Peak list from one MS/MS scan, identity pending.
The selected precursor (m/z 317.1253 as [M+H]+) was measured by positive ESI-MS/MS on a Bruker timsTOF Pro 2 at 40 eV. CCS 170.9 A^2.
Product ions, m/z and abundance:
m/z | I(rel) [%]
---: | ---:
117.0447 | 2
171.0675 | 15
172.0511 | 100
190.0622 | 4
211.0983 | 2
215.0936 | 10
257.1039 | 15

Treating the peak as [M+H]+ leaves a neutral of 317.1253 - 1.0073 = 316.1180 Da.
10 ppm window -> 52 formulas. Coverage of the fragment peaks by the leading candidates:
C13H21N2O5P -2.5 ppm, 100%
C15H16N4O4 +2.7 ppm, 100%
C14H21ClN2O4 -3.0 ppm, 99%
C15H16F4N2O -5.9 ppm, 100%
Parsimony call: C15H16N4O4 (+2.7 ppm, RDBE 10) beats C13H21N2O5P, which covers the fragments equally but needs more heteroatom kinds.
Taking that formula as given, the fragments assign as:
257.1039 C13H13N4O2+, loss of acetic acid (C2H4O2)
215.0936 C11H11N4O+, loss of C4H6O3
172.0511 C9H6N3O+, loss of C6H11NO3
171.0675 C9H7N4+, loss of C6H10O4
For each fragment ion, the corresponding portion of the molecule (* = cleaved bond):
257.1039 *C1COCCN1C(=O)c1ncn(-c2ccccc2)n1
215.0936 *CCN(*)C(=O)c1ncn(-c2ccccc2)n1
172.0511 *C(=O)c1ncn(-c2ccccc2)n1
Result: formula C15H16N4O4, SMILES O=C(O)CC1COCCN1C(=O)c1ncn(-c2ccccc2)n1
